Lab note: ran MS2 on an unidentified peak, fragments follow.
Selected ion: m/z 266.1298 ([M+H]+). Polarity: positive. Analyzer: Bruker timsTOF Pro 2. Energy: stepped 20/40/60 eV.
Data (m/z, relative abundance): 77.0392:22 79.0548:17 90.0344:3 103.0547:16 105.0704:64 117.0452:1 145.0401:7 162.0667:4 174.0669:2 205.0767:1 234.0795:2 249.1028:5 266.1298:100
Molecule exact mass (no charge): 265.1215
Which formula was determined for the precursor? C16H16N3O+
Give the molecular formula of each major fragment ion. 145.0401 C8H5N2O+; 105.0704 C8H9+; 103.0547 C8H7+; 79.0548 C6H7+; 77.0392 C6H5+
Give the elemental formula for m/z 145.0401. C8H5N2O+
m/z 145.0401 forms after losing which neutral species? C8H11N
Substructure-indicative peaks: 77.0392 = phenyl
MolecularFormula: C16H15N3O
Ring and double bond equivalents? 11
Key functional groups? aniline nitrogen; benzene ring; pyrimidine
Which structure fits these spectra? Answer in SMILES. O=c1[nH]c(NCCc2ccccc2)nc2ccccc12
Name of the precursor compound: 2-[(2-phenylethyl)amino]-3,4-dihydroquinazolin-4-one
